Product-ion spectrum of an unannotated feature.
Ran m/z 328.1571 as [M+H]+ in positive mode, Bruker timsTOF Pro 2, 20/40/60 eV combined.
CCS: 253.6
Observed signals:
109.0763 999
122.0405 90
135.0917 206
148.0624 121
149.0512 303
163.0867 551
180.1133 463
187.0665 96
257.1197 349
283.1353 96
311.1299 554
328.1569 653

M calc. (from [M+H]+): 328.1571 - 1.0073 = 327.1498 Da
Searched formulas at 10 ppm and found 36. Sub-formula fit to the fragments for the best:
C17H18FN5O +0.9 ppm, 94%
C15H23FN3O2P -4.2 ppm, 68%
C12H21N7O2S +6.4 ppm, 70%
Chosen: C17H18FN5O. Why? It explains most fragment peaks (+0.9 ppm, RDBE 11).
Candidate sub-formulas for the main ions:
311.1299 C17H16FN4O+, loss of ammonia (H3N)
257.1197 C14H14FN4+, loss of C3H5NO
180.1133 C9H14N3O+, loss of C8H5FN2
163.0867 C9H11N2O+, loss of C8H8FN3
149.0512 C8H6FN2+, loss of C9H13N3O
135.0917 C8H11N2+, loss of C9H8FN3O
109.0763 C6H9N2+, loss of C11H10FN3O
Cleavage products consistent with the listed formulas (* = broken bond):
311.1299 *C(=O)C1CN(c2ccc(F)cc2C#N)CC1c1cnn(C)c1C
257.1197 *C(CN(*)c1ccc(F)cc1C#N)c1cnn(C)c1C
109.0763 *C(*)c1cnn(C)c1C
Hence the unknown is Cc1c(C2CN(c3ccc(F)cc3C#N)CC2C(N)=O)cnn1C, corresponding to C17H18FN5O.
